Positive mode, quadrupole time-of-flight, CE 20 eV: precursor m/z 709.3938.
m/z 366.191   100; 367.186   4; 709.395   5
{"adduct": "[2M+Na]+", "neutral_mass": "343.2008", "formula": "C18H25N5O2"}
